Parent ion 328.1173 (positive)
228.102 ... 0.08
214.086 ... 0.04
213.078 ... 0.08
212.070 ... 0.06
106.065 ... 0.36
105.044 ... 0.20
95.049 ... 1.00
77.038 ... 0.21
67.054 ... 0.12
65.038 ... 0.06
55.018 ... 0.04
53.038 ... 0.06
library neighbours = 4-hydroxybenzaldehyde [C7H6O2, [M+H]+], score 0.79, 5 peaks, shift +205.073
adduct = [M+H]+
candidate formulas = C10H18F5NO5 (-1.5 ppm), C18H17NO5 (-2.0 ppm), C9H19FN5O5P (-2.3 ppm), C19H21NS2 (-4.6 ppm), C13H20F3NO3S (-4.8 ppm); 27 CHNOPSFCl formulas within 5 ppm
formula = C18H17NO5
fragments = 106.065 C7H8N+; 95.049 C6H7O+; 77.038 C6H5+
diagnostic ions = 77.038 = phenyl
class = Diphenylethers
smiles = COc1ccccc1Oc1ccc(N2CC(C(=O)O)CC2=O)cc1
instrument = Orbitrap ID-X
collision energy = NCE 60%
